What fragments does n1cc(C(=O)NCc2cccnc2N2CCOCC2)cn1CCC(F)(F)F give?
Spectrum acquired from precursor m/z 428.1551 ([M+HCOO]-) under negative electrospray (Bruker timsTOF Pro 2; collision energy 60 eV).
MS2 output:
67.030 38
76.019 6
79.030 10
94.030 9
108.047 6
110.036 58
123.036 9
134.036 5
149.036 11
217.071 8
240.089 6
286.131 100
CCS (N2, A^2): 199.7
